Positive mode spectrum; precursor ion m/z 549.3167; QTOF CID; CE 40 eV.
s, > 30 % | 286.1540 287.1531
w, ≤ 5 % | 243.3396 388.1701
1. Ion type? [2M+Na]+
2. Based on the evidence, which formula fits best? C14H21N3O2
